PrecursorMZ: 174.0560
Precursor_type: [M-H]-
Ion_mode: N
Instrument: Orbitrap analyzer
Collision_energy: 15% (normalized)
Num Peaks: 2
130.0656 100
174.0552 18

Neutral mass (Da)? 175.0633
Formula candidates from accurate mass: C10H9NO2 (-0.3 ppm), C5H10ClN5 (+4.6 ppm)
What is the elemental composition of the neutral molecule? C10H9NO2
Peak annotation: 130.0656 C9H8N-
Structure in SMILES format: Cn1c(C(=O)O)cc2ccccc21
